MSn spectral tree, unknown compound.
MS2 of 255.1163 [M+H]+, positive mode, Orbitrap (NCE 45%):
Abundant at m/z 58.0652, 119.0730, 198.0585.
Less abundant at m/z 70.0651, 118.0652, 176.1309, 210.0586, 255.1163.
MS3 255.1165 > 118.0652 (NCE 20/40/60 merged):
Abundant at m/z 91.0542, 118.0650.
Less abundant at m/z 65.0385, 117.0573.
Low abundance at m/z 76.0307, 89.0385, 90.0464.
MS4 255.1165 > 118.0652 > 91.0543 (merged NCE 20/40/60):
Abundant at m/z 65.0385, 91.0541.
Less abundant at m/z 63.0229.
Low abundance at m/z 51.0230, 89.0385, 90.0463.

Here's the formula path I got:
C12H19N2O2S+ -(C4H11NO2S)-> C8H8N+ -(CHN)-> C7H7+
FORMULA: C12H18N2O2S
SMILES: c1cc(S(C)(=O)=O)ccc1N1CCN(C)CC1
